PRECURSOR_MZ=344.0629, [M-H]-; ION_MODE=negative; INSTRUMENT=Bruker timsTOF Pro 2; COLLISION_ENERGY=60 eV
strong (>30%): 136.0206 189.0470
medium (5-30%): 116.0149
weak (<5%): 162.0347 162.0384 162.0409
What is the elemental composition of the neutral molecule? C15H12FN5O2S
Title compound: N-(5-ethyl-1,3,4-thiadiazol-2-yl)-1-(4-fluorophenyl)-6-oxo-1,6-dihydropyridazine-3-carboxamide
What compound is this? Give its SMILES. O=c1ccc(C(=O)Nc2nnc(CC)s2)nn1-c1ccc(F)cc1
